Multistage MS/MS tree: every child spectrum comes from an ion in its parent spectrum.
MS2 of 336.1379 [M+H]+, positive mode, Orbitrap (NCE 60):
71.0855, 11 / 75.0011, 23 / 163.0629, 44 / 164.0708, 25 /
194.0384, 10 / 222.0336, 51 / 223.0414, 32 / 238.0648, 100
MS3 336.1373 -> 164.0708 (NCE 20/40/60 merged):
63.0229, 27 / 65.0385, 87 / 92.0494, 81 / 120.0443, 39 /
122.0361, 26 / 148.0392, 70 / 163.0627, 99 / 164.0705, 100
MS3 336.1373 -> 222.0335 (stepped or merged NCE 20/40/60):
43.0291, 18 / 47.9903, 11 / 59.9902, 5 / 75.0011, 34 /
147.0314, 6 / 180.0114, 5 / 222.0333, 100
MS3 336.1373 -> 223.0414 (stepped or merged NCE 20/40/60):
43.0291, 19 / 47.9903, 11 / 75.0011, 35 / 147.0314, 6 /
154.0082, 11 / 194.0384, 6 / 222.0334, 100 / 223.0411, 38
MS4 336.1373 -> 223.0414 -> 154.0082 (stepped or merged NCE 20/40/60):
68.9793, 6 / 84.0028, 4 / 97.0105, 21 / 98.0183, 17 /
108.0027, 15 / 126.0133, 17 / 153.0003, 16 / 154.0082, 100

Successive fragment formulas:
C16H22N3O3S+ -(C7H14O)-> C9H8N3O2S+
- What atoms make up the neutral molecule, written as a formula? C16H21N3O3S
- Which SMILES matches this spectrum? CCC(CC)C(=O)Nc1nnc(-c2ccc(OC)c(OC)c2)s1
